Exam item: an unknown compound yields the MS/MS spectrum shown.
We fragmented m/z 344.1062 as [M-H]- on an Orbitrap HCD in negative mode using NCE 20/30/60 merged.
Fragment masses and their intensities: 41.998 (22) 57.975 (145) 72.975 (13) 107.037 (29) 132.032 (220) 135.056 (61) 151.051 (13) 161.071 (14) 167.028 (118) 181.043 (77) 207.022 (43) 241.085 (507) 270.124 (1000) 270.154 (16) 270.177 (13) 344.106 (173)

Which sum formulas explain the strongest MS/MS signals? 207.022 C9H7N2O2S-; 181.043 C8H9N2OS-; 167.028 C7H7N2OS-; 135.056 C7H7N2O-; 57.975 CNS-. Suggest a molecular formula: C17H19N3O3S. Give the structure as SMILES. CCOc1ccc(NC(=O)CSc2nc(=O)c3c([nH]2)CCC3)cc1.
